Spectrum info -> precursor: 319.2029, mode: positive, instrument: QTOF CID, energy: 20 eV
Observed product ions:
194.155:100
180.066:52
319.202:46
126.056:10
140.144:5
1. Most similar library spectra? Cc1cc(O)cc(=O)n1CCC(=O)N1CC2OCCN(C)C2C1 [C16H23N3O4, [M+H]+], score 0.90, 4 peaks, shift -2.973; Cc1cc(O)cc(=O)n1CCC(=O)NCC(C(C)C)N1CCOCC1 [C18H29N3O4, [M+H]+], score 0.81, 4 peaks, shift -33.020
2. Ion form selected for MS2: [M+H]+
3. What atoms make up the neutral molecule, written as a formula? C18H26N2O3
4. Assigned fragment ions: 194.155 C12H20NO+, 180.066 C9H10NO3+, 126.056 C6H8NO2+
5. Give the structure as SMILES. Cc1cc(O)cc(=O)n1CCC(=O)N1CC(C)(C)C2CCCC21
